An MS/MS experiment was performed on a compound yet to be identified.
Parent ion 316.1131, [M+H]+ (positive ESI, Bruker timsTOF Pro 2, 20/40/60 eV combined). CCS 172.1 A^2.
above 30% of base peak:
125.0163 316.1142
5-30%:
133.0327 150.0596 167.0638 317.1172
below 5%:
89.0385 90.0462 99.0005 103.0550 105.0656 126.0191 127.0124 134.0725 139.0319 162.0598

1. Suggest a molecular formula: C15H22ClNO2S
2. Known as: 3-{[2-(3-chlorophenyl)-2-methylpropyl]amino}-1lambda6-thiane-1,1-dione
3. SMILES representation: C(NC1CCCS(=O)(=O)C1)C(C)(C)c1cccc(Cl)c1
